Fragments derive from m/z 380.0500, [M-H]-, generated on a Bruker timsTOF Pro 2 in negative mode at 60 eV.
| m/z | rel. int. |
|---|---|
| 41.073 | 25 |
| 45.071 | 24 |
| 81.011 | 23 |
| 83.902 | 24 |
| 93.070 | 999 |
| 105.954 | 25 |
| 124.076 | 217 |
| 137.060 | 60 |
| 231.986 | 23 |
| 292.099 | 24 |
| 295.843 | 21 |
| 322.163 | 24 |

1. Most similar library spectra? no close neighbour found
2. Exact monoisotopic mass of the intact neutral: 381.0576
3. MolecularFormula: C17H20BrNO4
4. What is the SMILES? O=C(O)CC(NC(=O)C1CC12CCOCC2)c1ccc(Br)cc1
